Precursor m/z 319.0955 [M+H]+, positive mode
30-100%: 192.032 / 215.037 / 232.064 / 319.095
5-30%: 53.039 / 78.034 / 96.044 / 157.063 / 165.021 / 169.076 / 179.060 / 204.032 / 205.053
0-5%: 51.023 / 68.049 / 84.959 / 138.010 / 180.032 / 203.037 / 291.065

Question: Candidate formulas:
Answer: C15H15ClN4O2 (-0.4 ppm), C12H19Cl2F3N2 (+1.5 ppm), C10H12F2N6O4 (-1.8 ppm), C9H16F2N2O8 (+2.4 ppm), C8H12ClFN10O (+4.4 ppm); 37 CHNOPSFCl formulas within 5 ppm
Question: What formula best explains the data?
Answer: C15H15ClN4O2
Question: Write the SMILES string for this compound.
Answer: c1nc(N2CCC(N3CCOC3=O)C2)c2cc(Cl)ccc2n1
Question: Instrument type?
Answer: Orbitrap ID-X, MSn scans merged into one pseudo-MS2
Question: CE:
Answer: NCE 20/40/60 merged
